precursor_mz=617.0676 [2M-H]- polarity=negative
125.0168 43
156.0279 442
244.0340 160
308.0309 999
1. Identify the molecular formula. C12H11ClF3NO3
2. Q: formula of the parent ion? C24H21Cl2F6N2O6-
3. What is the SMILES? O=C(O)CC(NC(=O)Cc1cccc(Cl)c1)C(F)(F)F
4. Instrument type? Bruker timsTOF Pro 2
5. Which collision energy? 20/40/60 eV combined
6. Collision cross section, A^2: 223.5
